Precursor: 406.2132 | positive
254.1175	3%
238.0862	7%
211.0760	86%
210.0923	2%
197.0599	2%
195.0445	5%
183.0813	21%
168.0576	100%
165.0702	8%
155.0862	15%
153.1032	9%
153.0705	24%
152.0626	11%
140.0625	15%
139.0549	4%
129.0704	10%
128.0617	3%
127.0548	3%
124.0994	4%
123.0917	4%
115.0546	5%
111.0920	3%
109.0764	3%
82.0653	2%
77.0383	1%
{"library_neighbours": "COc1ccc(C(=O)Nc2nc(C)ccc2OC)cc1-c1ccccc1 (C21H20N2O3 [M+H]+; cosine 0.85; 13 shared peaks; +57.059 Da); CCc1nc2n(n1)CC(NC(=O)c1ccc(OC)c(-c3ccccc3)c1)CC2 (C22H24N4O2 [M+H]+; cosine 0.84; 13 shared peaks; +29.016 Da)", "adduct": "[M+H]+", "formula": "C24H27N3O3", "smiles": "COc1ccc(C(=O)N2CCOCC2c2c(C)nn(C)c2C)cc1-c1ccccc1", "instrument": "Bruker timsTOF Pro 2", "collision_energy": "60 eV", "ccs": "208.1"}
